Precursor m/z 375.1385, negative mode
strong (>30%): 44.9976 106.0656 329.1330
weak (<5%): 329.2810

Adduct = [M+HCOO]-
Formula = C18H22N2O2S
Fragments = 329.1330 C18H21N2O2S-; 106.0656 C7H8N-
Neutral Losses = CH2O2 (formic acid from the adduct) to 329.1330
Smiles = Cc1ccccc1NC(=O)NCC1(c2cccs2)CCOCC1
Instrument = Orbitrap ID-X
Collision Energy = 20% (normalized)
